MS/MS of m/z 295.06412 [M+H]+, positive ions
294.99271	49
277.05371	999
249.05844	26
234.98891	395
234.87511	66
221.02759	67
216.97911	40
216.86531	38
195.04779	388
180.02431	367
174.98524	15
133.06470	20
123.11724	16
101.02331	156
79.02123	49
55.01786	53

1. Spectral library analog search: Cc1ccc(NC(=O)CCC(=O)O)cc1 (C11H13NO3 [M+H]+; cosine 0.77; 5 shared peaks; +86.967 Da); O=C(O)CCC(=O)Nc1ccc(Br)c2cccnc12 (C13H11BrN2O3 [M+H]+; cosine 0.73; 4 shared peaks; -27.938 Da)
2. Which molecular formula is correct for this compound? C14H14O5S
3. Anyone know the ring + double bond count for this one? 8
4. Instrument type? Orbitrap ID-X
5. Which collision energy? 20% (normalized)
